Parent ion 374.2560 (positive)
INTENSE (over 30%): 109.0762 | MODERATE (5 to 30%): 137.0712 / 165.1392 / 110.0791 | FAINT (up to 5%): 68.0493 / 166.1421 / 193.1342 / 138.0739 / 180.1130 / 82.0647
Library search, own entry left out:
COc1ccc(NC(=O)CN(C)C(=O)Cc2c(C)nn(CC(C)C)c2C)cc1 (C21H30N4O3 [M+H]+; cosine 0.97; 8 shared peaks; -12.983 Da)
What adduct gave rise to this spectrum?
[M+H]+
What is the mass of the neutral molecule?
373.2478
Candidate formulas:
C20H31N5O2 (+2.5 ppm), C14H33F2N5O4 (-3.6 ppm), C25H31N3 (-8.2 ppm); 19 CHNOPSFCl formulas within 10 ppm
Formula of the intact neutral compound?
C20H31N5O2
Peak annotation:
165.1392 C10H17N2+, 137.0712 C7H9N2O+, 109.0762 C6H9N2+, 68.0493 C4H6N+
Annotated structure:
c1(C)c(CC(=O)NC(C)c2nc(C3CCCC3)no2)c(C)nn1CC(C)C
MS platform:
Bruker timsTOF Pro 2
Energy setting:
60 eV
CCS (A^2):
201.3
